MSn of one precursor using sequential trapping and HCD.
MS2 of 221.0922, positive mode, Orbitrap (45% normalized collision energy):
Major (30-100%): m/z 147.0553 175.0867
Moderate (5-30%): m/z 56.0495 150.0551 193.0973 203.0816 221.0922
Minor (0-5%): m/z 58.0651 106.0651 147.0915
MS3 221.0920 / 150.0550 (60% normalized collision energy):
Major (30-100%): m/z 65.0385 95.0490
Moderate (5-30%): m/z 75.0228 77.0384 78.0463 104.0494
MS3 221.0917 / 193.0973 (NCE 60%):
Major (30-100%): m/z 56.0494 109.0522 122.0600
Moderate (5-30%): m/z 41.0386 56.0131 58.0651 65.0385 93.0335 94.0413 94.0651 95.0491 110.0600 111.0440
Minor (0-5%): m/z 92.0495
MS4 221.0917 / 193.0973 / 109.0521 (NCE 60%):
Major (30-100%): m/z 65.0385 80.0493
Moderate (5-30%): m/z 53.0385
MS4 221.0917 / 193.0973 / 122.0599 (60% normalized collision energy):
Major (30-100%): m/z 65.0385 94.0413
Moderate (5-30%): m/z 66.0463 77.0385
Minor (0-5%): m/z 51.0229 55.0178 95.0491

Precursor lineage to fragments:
C11H13N2O3+, minus C3H5NO gives C8H8NO2+
C11H13N2O3+, minus CO gives C10H13N2O2+, minus C4H6NO gives C6H7NO+
C11H13N2O3+, minus CO gives C10H13N2O2+, minus C3H5NO gives C7H8NO+
Question: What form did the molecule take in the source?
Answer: [M+H]+
Question: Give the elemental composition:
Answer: C11H12N2O3
Question: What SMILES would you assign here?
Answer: O=C(O)c1cccc(N2CCCNC2=O)c1
